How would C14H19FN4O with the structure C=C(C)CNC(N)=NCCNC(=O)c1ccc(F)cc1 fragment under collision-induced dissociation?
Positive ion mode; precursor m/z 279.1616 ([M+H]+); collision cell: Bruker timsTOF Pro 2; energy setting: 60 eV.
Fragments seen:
strong (>30%): 95.0295 123.0253
medium (5-30%): 74.0156 75.0235
weak (<5%): 113.0401 166.0669
